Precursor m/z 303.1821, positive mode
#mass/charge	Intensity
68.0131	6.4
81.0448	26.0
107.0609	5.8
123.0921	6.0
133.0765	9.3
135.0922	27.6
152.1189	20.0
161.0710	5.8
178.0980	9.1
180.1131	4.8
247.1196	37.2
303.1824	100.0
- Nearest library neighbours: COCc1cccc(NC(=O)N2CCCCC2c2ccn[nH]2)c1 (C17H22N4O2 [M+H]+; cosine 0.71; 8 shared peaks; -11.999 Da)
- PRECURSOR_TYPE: [M+H]+
- Anyone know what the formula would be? C16H22N4O2
- Which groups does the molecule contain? amide; piperidine; pyrazole
- Please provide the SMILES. c1(C(C)CC)cc(C(=O)N2CCCC(c3ccn[nH]3)C2)on1
- Instrument: Bruker timsTOF Pro 2
- CE: stepped 20/40/60 eV
- CCS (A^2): 177.7
